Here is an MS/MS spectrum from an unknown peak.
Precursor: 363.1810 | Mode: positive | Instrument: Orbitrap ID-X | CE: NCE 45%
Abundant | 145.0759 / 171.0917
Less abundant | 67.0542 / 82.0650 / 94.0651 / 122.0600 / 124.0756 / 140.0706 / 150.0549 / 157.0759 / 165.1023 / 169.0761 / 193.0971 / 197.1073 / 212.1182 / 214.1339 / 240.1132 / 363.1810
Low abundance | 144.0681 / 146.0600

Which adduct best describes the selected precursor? [M+H]+
Which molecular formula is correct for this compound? C21H22N4O2
Propose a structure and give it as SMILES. O=C(c1onc2c1CCCC2)N1CCN(c2ccc3ccccc3n2)CC1
